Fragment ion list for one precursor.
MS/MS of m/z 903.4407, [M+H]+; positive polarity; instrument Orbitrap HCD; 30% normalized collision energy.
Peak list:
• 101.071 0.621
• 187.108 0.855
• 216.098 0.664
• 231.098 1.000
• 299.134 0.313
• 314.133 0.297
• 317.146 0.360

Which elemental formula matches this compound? C37H62N10O16. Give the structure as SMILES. CC(NC(=O)C1CCCN1C(=O)C(C)NC(=O)C(NC(=O)C(CCC(N)=O)NC(=O)C(CO)NC(=O)C(NC(=O)C(CCC(=O)O)NC(=O)C(N)C(C)O)C(C)O)C(C)C)C(=O)O. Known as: Rhodopsin Epitope Tag.
